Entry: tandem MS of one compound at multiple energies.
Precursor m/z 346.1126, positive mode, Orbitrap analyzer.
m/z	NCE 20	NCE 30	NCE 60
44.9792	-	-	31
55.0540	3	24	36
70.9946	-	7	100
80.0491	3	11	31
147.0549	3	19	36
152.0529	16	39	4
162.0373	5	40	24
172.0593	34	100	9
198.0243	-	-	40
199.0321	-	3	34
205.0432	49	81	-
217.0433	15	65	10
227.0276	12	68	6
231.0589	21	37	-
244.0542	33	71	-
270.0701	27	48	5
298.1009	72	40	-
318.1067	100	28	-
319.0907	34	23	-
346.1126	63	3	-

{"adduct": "[M+H]+", "fragments": "205.0432 C10H9N2OS+; 162.0373 C9H8NS+; 55.0540 C4H7+", "formula": "C16H16FN5OS", "smiles": "n1nc(-c2csc(-c3cccc(C(N)=O)c3)n2)cn1CCCCF"}
